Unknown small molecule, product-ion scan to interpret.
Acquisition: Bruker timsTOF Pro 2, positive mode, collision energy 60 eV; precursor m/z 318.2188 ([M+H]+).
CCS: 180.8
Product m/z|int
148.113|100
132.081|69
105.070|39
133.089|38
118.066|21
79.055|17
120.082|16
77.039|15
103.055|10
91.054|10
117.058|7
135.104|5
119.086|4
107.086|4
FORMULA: C18H27N3O2
SMILES: CC(=O)N1CCC(NC(=O)CN(C)c2cc(C)ccc2C)CC1
